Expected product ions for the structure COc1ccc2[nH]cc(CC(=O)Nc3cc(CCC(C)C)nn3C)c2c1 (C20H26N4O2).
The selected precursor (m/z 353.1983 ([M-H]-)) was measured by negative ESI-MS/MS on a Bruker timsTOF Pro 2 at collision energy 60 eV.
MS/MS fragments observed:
ABUNDANT, above 30% of base peak:
145.0531 / 144.0457
LESS ABUNDANT, 5-30%:
151.1115 / 117.0348
LOW ABUNDANCE, below 5%:
164.1178 / 116.0508 / 94.0416
Ion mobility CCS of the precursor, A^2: 195.4
